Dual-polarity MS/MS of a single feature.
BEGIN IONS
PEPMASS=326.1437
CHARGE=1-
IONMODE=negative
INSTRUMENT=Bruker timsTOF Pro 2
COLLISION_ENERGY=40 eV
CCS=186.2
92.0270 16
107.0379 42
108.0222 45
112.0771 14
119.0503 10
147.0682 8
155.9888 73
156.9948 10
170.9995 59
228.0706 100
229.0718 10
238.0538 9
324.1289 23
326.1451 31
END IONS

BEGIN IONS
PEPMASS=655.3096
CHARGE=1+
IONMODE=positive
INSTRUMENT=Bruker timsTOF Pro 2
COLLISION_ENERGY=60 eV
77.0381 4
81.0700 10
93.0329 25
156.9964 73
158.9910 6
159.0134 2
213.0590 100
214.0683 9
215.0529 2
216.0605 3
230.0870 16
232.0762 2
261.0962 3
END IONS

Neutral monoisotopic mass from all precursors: 327.1510 from 326.1437 as [M-H]-, 327.1512 from 655.3096 as [2M+H]+.
1. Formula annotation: C16H25NO4S
2. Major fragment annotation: from the [M-H]- precursor, 228.0706 C10H14NO3S-, 170.9995 C6H5NO3S-, 155.9888 C6H4O3S-, 112.0771 C6H10NO-, 92.0270 C6H4O-
3. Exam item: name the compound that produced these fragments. N-[(1S,3R)-3-(hydroxymethyl)cyclopentyl]-4-(2-methylpropoxy)benzene-1-sulfonamide
4. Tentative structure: CC(C)COc1ccc(S(=O)(=O)NC2CCC(CO)C2)cc1
